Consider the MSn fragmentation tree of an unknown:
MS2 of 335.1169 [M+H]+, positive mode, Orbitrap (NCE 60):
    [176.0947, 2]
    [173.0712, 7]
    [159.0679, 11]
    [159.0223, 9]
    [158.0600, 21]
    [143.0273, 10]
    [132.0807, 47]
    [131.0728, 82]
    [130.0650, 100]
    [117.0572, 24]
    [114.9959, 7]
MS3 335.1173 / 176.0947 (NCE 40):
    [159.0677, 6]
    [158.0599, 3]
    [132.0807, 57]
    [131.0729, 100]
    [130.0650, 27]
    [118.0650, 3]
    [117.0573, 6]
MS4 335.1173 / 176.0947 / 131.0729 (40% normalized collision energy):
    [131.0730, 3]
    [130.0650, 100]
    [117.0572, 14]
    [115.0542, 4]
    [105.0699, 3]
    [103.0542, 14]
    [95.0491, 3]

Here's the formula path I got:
C15H19N4O3S+, minus C5H7N2O2S gives C10H12N2O+, minus CH3NO gives C9H9N+
- Determine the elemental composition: C15H18N4O3S
- Record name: 1-[(1-ethyl-1H-pyrazol-4-yl)sulfonyl]-1,2,3,4-tetrahydroquinoline-5-carboxamide
- Structure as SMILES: CCn1cc(S(=O)(=O)N2CCCc3c(C(N)=O)cccc32)cn1
